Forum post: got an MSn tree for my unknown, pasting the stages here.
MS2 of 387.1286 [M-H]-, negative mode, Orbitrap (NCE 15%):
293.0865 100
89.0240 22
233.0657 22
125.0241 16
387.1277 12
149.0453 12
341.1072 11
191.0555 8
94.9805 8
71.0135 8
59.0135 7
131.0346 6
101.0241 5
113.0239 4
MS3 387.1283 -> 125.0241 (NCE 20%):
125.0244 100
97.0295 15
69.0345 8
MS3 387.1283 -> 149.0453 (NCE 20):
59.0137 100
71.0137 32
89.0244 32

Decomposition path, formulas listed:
C17H23O10- -(C11H18O7)-> C6H5O3-
C17H23O10- -(C12H14O5)-> C5H9O5-
1. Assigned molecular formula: C17H24O10
2. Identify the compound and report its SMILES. OCC1(O)COC(OCC2OC(Oc3ccccc3)C(O)C(O)C2O)C1O
